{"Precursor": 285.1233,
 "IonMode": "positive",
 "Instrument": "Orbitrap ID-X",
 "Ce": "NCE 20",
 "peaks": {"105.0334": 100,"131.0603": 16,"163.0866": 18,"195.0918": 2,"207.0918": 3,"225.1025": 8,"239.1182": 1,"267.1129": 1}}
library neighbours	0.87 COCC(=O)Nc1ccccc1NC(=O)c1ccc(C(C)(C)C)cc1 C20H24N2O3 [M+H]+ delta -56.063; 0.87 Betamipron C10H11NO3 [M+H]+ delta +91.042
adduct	[M+H]+
formula	C16H16N2O3
fragments	225.1025 C14H13N2O+; 207.0918 C14H11N2+; 163.0866 C9H11N2O+; 131.0603 C8H7N2+; 105.0334 C7H5O+
smiles	COCC(=O)Nc1ccccc1NC(=O)c1ccccc1
